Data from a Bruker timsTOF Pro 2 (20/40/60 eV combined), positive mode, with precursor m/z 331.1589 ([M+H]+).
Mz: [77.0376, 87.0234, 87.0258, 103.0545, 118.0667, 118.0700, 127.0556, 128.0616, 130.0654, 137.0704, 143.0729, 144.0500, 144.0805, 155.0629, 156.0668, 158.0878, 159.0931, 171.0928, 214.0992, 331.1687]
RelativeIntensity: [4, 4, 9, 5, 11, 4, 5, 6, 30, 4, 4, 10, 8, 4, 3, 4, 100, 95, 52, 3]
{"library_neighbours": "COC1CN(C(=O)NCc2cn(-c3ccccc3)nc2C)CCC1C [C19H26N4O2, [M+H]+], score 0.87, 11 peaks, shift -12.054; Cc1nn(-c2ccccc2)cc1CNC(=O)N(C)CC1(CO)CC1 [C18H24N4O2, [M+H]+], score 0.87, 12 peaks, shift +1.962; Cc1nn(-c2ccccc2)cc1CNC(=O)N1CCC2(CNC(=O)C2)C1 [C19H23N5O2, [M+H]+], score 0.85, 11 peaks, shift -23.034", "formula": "C17H22N4OS", "fragments": "171.0928 C11H11N2+; 159.0931 C10H11N2+; 144.0500 C6H10NOS+", "diagnostic_ions": "77.0376 = phenyl", "groups": "urea; thioether; benzene ring; pyrazole", "smiles": "CN(C(=O)NCc1cn(C)nc1-c1ccccc1)C1CCSC1"}
